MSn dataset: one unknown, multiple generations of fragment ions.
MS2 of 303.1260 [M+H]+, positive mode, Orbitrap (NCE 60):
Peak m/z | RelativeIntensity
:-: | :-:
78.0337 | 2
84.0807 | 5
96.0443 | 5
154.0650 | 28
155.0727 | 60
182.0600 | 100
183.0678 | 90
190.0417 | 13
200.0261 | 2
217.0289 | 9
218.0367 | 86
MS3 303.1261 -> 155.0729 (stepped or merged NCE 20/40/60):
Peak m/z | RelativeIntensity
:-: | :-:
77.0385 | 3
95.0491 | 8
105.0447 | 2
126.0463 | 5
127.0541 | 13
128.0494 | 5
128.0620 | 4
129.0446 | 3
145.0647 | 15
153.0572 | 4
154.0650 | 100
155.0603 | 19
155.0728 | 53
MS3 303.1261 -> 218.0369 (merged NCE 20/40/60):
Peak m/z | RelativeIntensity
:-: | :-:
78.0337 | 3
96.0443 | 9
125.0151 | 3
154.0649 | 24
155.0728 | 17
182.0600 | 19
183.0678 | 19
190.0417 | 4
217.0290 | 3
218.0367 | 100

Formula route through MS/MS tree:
C17H20ClN2O+ -(C6H11ClNO)-> C11H9N+
C17H20ClN2O+ -(C5H11N)-> C12H9ClNO+
Identify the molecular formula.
C17H19ClN2O
Inferred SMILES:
Clc1ccccc1Oc1ncccc1CN1CCCCC1
